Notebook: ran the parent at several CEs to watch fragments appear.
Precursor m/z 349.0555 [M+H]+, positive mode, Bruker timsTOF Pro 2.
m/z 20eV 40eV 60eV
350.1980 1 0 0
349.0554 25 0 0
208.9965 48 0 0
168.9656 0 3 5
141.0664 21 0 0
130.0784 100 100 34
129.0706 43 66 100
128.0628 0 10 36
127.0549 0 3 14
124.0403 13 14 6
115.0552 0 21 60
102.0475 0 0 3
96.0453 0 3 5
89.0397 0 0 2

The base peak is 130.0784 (C10H10+) when the collision energy is low and 129.0706 (C10H9+) when it is high.
fragments: 208.9965 C10H10Br+; 141.0664 C6H9N2O2+; 130.0784 C10H10+; 129.0706 C10H9+; 128.0628 C10H8+; 127.0549 C10H7+; 124.0403 C6H6NO2+; 115.0552 C9H7+
formula: C16H17BrN2O2
smiles: CCc1nc(C(=O)NC2CC(c3ccc(Br)cc3)C2)co1
